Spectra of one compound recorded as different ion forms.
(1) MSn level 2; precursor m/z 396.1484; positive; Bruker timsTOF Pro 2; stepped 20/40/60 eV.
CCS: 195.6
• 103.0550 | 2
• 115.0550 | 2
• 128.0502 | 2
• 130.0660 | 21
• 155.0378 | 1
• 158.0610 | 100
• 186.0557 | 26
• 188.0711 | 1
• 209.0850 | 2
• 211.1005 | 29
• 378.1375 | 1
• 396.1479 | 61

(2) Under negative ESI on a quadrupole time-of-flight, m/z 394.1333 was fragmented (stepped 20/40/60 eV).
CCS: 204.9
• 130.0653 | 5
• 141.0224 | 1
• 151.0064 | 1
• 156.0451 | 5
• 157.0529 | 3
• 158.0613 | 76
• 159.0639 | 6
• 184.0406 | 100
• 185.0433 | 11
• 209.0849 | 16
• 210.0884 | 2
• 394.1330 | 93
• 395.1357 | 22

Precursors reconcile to 395.1411 from 396.1484 as [M+H]+; 395.1406 from 394.1333 as [M-H]-.
FORMULA: C22H22ClN3O2
FRAGMENTS: from the [M+H]+ precursor, 211.1005 C11H16ClN2+, 186.0557 C11H8NO2+, 158.0610 C10H8NO+, 130.0660 C9H8N+
SMILES: O=C(Cc1cc2ccccc2[nH]c1=O)Nc1cc(Cl)ccc1N1CCCCC1
